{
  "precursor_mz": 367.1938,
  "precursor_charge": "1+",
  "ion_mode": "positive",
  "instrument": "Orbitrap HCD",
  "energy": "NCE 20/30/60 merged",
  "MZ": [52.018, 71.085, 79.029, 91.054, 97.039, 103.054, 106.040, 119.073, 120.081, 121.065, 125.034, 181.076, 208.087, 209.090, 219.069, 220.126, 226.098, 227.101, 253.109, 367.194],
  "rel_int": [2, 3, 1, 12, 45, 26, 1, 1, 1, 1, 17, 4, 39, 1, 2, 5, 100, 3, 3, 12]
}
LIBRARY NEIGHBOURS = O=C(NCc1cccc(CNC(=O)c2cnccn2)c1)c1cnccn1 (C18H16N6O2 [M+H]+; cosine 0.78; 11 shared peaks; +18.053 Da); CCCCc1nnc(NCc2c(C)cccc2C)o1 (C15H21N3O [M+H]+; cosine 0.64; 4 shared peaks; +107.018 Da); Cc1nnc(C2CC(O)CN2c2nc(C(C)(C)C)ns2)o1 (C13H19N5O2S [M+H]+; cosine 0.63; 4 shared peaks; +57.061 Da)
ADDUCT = [M+H-H2O]+
FORMULA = C19H25BN4O4
PRECURSOR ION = C19H24BN4O3+
NAME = Bortezomib
SMILES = CC(C)CC(NC(=O)C(Cc1ccccc1)NC(=O)c1cnccn1)B(O)O
